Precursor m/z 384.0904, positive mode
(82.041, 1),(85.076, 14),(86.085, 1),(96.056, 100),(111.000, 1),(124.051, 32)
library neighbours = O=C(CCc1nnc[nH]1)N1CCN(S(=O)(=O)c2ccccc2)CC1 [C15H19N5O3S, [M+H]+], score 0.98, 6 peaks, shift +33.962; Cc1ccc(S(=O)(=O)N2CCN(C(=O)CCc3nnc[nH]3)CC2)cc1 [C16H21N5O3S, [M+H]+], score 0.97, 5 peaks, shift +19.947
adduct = [M+H]+
formula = C15H18ClN5O3S
fragments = 124.051 C5H6N3O+, 96.056 C4H6N3+, 85.076 C4H9N2+
smiles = C(CC(=O)N1CCN(S(=O)(=O)c2ccc(Cl)cc2)CC1)c1nnc[nH]1
instrument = Bruker timsTOF Pro 2
collision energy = 60 eV
ccs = 183.1
